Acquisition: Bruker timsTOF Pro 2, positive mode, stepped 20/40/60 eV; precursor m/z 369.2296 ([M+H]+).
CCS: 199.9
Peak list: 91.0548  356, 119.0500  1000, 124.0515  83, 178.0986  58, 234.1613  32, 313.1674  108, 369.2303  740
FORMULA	C21H28N4O2
SMILES	N1(c2cncc(OCC(C)C)n2)CCC(NC(=O)c2ccccc2C)CC1
